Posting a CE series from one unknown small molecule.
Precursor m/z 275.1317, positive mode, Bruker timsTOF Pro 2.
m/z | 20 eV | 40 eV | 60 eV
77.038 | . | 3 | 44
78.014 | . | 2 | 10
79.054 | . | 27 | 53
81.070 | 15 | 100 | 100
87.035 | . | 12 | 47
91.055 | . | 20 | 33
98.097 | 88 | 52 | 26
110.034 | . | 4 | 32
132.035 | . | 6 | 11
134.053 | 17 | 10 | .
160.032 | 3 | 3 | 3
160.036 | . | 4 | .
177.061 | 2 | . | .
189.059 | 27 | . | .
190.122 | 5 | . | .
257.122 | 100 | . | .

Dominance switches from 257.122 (C11H15F2N4O+) to 81.070 (C6H9+) across the collision energy range.
Q: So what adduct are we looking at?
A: [M+H]+
Q: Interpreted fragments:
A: 257.122 C11H15F2N4O+; 189.059 C6H7F2N4O+; 134.053 C4H6F2N3+; 132.035 C4H4F2N3+; 110.034 C4H4N3O+; 98.097 C6H12N+; 81.070 C6H9+; 79.054 C6H7+
Q: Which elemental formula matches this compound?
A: C11H16F2N4O2
Q: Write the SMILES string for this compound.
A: O=C(NCC1CCCC1O)Nc1cnn(C(F)F)c1
Q: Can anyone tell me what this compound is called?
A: 1-[1-(difluoromethyl)-1H-pyrazol-4-yl]-3-{[(1R,2S)-2-hydroxycyclopentyl]methyl}urea
